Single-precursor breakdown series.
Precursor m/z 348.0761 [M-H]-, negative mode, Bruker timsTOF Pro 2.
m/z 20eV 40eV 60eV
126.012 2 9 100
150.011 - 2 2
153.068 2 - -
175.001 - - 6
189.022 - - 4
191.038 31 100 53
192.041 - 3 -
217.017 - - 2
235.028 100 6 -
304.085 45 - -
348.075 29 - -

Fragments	304.085 C15H15ClN3O2-, 191.038 C10H8ClN2-
Formula	C16H16ClN3O4
Smiles	Cc1c(C(=O)N2CCOCC2C(=O)O)cnn1-c1cccc(Cl)c1
